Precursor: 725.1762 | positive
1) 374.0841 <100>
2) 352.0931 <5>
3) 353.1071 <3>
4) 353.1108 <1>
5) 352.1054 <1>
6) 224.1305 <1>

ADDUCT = [2M+Na]+
FORMULA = C15H12F3N5O2
RDBE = 11
INSTRUMENT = Bruker timsTOF Pro 2
COLLISION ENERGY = 20/40/60 eV combined
CCS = 234.7
